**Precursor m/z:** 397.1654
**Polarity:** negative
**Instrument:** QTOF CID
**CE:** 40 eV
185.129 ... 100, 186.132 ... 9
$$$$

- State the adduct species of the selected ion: [M-H]-
- Candidate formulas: C18H27ClN4O4 (+1.5 ppm), C24H22N4O2 (-4.0 ppm), C18H24F2N4O4 (-9.8 ppm); 113 CHNOPSFCl formulas within 10 ppm
- Candidate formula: C18H27ClN4O4
- Substructure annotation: carboxylic acid; tertiary amine; urea; pyridine; aryl chloride
- What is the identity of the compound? 2-[(1-{[5-chloro-2-(propan-2-yloxy)pyridin-3-yl]carbamoyl}azepan-4-yl)(methyl)amino]acetic acid
- SMILES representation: CC(C)Oc1ncc(Cl)cc1NC(=O)N1CCCC(N(C)CC(=O)O)CC1
